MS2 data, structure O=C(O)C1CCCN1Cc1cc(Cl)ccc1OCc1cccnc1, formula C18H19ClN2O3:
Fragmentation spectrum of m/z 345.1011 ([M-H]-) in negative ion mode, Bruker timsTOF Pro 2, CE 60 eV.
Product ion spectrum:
strong (>30%): 151.991 [C7H3ClNO-]
medium (5-30%): 141.012 [C7H6ClO-] 140.003 [C7H5ClO-] 118.027 96.045 [C5H6NO-] 92.050 [C6H6N-] 78.035 [C5H4N-]
